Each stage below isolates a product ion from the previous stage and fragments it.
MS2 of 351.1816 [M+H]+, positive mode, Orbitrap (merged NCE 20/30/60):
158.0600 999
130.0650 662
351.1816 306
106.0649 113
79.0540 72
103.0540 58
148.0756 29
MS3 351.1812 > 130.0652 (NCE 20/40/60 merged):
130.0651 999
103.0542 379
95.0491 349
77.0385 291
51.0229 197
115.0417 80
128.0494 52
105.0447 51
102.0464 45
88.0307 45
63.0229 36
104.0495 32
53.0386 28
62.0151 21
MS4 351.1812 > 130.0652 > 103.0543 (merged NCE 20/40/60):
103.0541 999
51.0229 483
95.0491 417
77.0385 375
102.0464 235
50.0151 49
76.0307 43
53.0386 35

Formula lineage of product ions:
C20H23N4O2+ -(C11H15N3O2)-> C9H8N+ -(CHN)-> C8H7+
{"formula": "C20H22N4O2", "smiles": "Cc1cc2ccc(C(=O)NCc3cccc(N4CCOCC4)n3)cn2c1"}
